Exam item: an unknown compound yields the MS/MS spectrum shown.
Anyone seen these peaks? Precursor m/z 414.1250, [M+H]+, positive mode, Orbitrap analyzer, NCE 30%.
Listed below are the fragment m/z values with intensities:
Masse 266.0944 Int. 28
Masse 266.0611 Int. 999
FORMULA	C24H16FN3O3
SMILES	COc1ccccc1-c1noc(-c2cn(-c3cccc(F)c3)c(=O)c3ccccc23)n1
